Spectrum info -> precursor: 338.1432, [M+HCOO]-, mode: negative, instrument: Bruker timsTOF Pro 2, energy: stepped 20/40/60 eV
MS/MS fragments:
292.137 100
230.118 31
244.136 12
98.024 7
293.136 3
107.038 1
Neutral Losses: CH2O2 (formic acid from the adduct) to 292.137
Formula: C16H23NO2S
Groups: amide; alcohol; thioether; benzene ring
Smiles: C1Cc2ccccc2C(C(=O)NCC(C)(O)CSC)C1
Name: N-[2-hydroxy-2-methyl-3-(methylsulfanyl)propyl]-1,2,3,4-tetrahydronaphthalene-1-carboxamide
